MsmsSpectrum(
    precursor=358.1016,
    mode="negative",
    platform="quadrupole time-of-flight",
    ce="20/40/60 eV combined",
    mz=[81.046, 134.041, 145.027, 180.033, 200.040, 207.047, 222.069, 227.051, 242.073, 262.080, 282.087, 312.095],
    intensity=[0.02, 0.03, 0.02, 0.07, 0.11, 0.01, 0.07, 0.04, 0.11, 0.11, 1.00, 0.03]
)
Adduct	[M+HCOO]-
Neutral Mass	313.1038
Formula	C14H14F3N3O2
Groups	amide; alcohol; benzene ring; pyrazole; trifluoromethyl
Smiles	O=C(NC(CO)c1ccccc1C(F)(F)F)c1cnn(C)c1
